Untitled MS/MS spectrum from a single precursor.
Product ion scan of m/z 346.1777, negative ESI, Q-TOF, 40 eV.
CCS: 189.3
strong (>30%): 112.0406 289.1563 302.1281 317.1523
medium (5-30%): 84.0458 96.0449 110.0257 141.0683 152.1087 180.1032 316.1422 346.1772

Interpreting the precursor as [M-H]- gives M = 346.1777 + 1.0073, i.e. 347.1850 Da.
35 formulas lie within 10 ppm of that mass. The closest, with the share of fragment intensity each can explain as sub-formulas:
C11H25N9O2S -0.6 ppm, 100%
C18H25N3O4 +1.4 ppm, 100%
C15H26FN3O5 -1.9 ppm, 100%
C16H30NO5P -3.4 ppm, 100%
Equal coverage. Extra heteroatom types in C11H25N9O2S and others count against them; C18H25N3O4 stands (+1.4 ppm, RDBE 8).
Product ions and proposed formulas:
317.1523 C17H21N2O4-, loss of CH3N
316.1422 C17H20N2O4-, loss of CH4N
302.1281 C16H18N2O4-, loss of C2H6N
289.1563 C16H21N2O3-, loss of C2H3NO
112.0406 C5H6NO2-, loss of C13H18N2O2
Substructures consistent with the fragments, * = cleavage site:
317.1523 *C(=O)CC(*)(C)C(=O)NC1CN(C(=O)c2cocc2C)CC1(C)C
316.1422 *C(=O)CC(*)(C)C(=O)NC1CN(C(=O)c2cocc2C)CC1(C)C
112.0406 *C(=O)C1(*)CNC(=O)C1
Record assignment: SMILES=O=C(NC1CN(C(=O)c2cocc2C)CC1(C)C)C1(C)CNC(=O)C1; formula=C18H25N3O4
